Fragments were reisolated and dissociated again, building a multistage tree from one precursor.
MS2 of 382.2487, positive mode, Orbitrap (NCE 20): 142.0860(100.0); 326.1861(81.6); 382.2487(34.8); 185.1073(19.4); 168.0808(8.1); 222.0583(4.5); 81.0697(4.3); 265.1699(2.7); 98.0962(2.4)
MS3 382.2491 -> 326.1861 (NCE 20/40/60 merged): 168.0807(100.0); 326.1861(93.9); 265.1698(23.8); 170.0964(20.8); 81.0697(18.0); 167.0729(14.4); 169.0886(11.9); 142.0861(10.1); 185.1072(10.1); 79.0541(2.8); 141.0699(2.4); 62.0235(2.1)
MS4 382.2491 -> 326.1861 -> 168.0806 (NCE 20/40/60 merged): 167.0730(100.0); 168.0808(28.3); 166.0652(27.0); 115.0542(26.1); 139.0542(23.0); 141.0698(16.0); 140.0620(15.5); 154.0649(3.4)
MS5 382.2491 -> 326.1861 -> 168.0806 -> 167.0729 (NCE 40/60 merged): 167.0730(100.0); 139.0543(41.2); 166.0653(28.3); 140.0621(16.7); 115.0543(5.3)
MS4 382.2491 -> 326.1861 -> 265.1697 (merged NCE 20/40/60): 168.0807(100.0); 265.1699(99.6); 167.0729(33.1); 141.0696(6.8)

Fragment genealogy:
C23H32N3O2+ -(C4H8)-> C19H24N3O2+ -(C7H14N2O2)-> C12H10N+ -(H)-> C12H9N+
C23H32N3O2+ -(C4H8)-> C19H24N3O2+ -(CH3NO2)-> C18H21N2+
So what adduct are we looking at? [M+H]+. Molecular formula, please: C23H31N3O2. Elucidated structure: CC(C)(C)OC(=O)NC1CCC(NCc2cccc(-c3ccncc3)c2)CC1.
